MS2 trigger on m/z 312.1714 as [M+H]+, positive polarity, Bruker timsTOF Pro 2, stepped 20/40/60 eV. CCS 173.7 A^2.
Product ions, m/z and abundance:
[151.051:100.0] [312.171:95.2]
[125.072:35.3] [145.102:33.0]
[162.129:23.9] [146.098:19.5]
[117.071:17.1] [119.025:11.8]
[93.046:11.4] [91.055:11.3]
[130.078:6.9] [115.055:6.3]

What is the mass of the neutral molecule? 311.1634
Determine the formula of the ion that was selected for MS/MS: C18H22N3O2+
What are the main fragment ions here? 162.129 C11H16N+, 151.051 C7H7N2O2+, 146.098 C10H12N+, 145.102 C11H13+, 125.072 C6H9N2O+, 119.025 C6H3N2O+, 117.071 C9H9+, 93.046 C5H5N2+
Can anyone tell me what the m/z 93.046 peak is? C5H5N2+
Which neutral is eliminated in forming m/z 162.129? C7H6N2O2
Neutral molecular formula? C18H21N3O2
double_bond_equivalents: 10
Which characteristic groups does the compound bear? methoxy; urea; benzene ring; pyridine; pyrrolidine
Annotation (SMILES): COc1cc(NC(=O)N2CCCC2(C)c2ccccc2)ccn1
